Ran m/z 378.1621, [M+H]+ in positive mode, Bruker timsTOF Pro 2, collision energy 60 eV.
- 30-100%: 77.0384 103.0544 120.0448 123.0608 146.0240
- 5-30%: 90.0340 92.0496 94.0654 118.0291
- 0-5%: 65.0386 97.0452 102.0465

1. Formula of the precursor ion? C22H21FN3O2+
2. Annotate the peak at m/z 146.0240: C8H4NO2+
3. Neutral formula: C22H20FN3O2
4. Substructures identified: amide, urea, benzene ring, aryl fluoride
5. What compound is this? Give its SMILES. O=C(Nc1ccccc1)Nc1ccc(C(=O)NCCc2ccccc2F)cc1
